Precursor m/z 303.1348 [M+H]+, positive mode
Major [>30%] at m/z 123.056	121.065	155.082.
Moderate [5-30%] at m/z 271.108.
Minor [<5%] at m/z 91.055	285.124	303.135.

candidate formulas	C19H17F3 (-2.4 ppm), C16H18N2O4 (+2.9 ppm), C10H20F2N2O6 (-4.7 ppm), C14H15FN6O (-5.3 ppm), C9H15FN8O3 (+8.0 ppm); 40 CHNOPSFCl formulas within 10 ppm
formula	C16H18N2O4
precursor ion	C16H19N2O4+
fragments	285.124 C16H17N2O3+, 271.108 C15H15N2O3+, 155.082 C7H11N2O2+, 123.056 C6H7N2O+, 121.065 C8H9O+, 91.055 C7H7+
smiles	COC(=O)c1[nH]c(C)cc1NC(=O)Cc1ccccc1OC
name	methyl 3-[2-(2-methoxyphenyl)acetamido]-5-methyl-1H-pyrrole-2-carboxylate
instrument	Bruker timsTOF Pro 2
collision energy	20 eV
ccs	172.5
